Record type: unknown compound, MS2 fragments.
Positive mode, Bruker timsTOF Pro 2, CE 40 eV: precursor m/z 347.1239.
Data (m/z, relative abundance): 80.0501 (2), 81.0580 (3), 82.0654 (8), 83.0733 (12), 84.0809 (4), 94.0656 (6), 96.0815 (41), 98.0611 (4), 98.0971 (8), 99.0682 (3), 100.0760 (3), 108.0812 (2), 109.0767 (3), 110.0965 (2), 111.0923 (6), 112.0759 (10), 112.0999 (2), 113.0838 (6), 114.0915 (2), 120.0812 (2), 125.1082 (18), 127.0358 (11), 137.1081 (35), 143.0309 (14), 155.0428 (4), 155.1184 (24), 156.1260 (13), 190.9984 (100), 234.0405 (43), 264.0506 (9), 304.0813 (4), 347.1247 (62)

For [M+H]+ the neutral molecule weighs 347.1239 - 1.0073 = 346.1166.
Elemental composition C15H20F2N2O3S (+1.0 ppm, RDBE 6), picked from 88 formulas within 10 ppm.
Identify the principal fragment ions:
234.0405 C9H10F2NO2S+, loss of C6H11NO
190.9984 C7H5F2O2S+, loss of C8H16N2O
156.1260 C8H16N2O+, loss of C7H5F2O2S
155.1184 C8H15N2O+, loss of C7H6F2O2S
127.0358 C7H5F2+, loss of C8H16N2O3S
125.1082 C7H13N2+, loss of C8H8F2O3S
112.0759 C6H10NO+, loss of C9H11F2NO2S
96.0815 C6H10N+, loss of C9H11F2NO3S
83.0733 C5H9N+, loss of C10H12F2NO3S
Observed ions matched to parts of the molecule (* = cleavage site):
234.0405 *CCN(*)S(=O)(=O)c1cc(C)c(F)cc1F
190.9984 *S(=O)(=O)c1cc(C)c(F)cc1F
156.1260 *N1CCOC2CCN(C)CC21
155.1184 *N1CCOC2CCN(C)CC21
Spectrum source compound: Cc1cc(S(=O)(=O)N2CCOC3CCN(C)CC32)c(F)cc1F, C15H20F2N2O3S.
